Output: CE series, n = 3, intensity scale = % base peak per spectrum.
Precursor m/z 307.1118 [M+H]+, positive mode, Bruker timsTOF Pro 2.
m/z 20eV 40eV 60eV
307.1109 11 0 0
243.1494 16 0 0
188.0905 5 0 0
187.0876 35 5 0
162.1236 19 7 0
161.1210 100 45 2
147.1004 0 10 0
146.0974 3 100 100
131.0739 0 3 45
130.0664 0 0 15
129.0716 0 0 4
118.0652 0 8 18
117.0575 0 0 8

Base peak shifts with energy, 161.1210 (C11H15N+) first, then 146.0974 (C10H12N+) at the top of the ramp.
Question: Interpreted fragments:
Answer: 161.1210 C11H15N+, 146.0974 C10H12N+, 131.0739 C9H9N+, 130.0664 C9H8N+, 118.0652 C8H8N+
Question: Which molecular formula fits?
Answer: C15H18N2O3S
Question: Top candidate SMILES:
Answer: CC1(C)CCN(S(=O)(=O)Cc2ccon2)c2ccccc21
